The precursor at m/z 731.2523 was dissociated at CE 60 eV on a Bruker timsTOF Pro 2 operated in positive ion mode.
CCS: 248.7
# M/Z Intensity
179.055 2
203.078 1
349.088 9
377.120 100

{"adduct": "[2M+Na]+", "formula": "C16H17F3N4O2"}
